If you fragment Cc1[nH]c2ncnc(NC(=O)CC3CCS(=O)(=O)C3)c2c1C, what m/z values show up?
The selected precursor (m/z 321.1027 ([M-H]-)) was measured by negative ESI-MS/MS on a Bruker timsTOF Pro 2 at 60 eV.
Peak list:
134.0721  1.000 C7H8N3-; 119.0583  0.855; 161.0840  0.652 C8H9N4-; 132.0556  0.111 C7H6N3-; 146.0591  0.091; 159.0677  0.074 C8H7N4-; 133.0644  0.052; 145.0514  0.031 C7H5N4-; 118.0526  0.029
Ion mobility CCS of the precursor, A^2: 176.9
